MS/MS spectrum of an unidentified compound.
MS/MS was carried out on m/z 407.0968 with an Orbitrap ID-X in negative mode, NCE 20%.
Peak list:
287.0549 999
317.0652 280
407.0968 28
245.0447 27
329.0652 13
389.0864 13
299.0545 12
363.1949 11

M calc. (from [M-H]-): 407.0968 + 1.0073 = 408.1041 Da
The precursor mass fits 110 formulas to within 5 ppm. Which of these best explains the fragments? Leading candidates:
C12H17FN6O9 -0.1 ppm, 98%
C10H19F3N6O6S +0.5 ppm, 98%
C16H12N10O4 -0.5 ppm, 98%
C18H15F3N4O4 -1.1 ppm, 98%
C19H20O10 -3.8 ppm, 99%
Top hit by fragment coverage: C19H20O10 [-3.8 ppm, RDBE 10]
Given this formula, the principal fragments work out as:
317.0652 C16H13O7-, loss of C3H6O3
287.0549 C15H11O6-, loss of C4H8O4
Biosynthetic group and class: Polyketides; Phloroglucinols
What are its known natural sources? Aquilaria sinensis
Spectrum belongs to Iriflophenone 3-C-glucoside (C19H20O10); structure given as Oc1cc(O)c(C(=O)c2ccc(O)cc2)c(O)c1C1OC(CO)C(O)C(O)C1O.
